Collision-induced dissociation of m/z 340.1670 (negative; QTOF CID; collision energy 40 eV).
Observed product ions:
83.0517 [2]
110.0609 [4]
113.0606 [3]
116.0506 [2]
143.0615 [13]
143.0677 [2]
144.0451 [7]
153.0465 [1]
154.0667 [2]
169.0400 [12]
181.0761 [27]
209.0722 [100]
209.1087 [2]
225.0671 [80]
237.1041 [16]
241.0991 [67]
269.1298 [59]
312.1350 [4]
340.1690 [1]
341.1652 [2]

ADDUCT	[M-H]-
PRECURSOR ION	C19H22N3O3-
FORMULA	C19H23N3O3
RDBE	10
GROUPS	amide, methoxy, benzene ring, pyridine
SMILES	N(C(=O)C1(COC)CCC1)c1cc(C(=O)NCC)c2ccccc2n1
